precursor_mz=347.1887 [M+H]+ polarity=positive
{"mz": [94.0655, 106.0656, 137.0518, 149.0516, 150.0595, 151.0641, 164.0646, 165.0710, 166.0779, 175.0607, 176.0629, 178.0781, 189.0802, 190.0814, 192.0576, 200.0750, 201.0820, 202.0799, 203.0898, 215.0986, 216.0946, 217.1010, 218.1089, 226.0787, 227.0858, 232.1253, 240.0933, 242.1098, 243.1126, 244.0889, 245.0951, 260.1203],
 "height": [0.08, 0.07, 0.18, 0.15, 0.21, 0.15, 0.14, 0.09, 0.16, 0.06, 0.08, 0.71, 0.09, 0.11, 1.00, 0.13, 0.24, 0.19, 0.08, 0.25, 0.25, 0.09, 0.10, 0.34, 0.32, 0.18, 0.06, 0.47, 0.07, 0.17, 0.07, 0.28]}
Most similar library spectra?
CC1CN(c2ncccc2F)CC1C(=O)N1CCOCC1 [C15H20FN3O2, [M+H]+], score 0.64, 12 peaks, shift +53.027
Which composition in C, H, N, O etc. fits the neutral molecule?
C18H23FN4O2
So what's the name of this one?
4-fluoro-1-methyl-2-[(3S,4S)-3-methyl-4-(morpholine-4-carbonyl)pyrrolidin-1-yl]-1H-1,3-benzodiazole
SMILES:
CC1CN(c2nc3c(F)cccc3n2C)CC1C(=O)N1CCOCC1
MS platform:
Bruker timsTOF Pro 2
Energy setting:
60 eV
Collision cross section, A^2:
178.8
